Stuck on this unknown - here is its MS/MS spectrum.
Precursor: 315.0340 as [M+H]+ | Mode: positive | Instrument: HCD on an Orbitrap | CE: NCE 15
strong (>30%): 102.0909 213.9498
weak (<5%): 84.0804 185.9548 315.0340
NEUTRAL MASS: 314.0266
PRECURSOR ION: C12H16BrN2O3+
FRAGMENTS: 213.9498 C7H5BrNO2+, 102.0909 C5H12NO+
FORMULA: C12H15BrN2O3
RDBE: 6
GROUPS: amide; alcohol; pyridine; aryl bromide
SMILES: CCC1(O)CN(C(=O)Cn2cc(Br)ccc2=O)C1
